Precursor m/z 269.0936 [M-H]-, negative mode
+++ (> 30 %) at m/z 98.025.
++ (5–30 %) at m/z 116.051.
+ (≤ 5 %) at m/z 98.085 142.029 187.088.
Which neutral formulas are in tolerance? C7H16ClFN6O2 (+0.5 ppm), C15H14N2O3 (+1.6 ppm), C10H17F3N2OS (-1.8 ppm), C7H18N4O5S (+4.0 ppm), C15H17ClF2 (+8.1 ppm); 28 CHNOPSFCl formulas within 10 ppm. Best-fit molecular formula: C15H14N2O3. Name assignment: 2-(2,5-dioxopyrrolidin-1-yl)-N-(3-ethynylphenyl)propanamide. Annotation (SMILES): C#Cc1cccc(NC(=O)C(C)N2C(=O)CCC2=O)c1. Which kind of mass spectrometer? Bruker timsTOF Pro 2. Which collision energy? 40 eV. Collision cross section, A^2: 164.9.
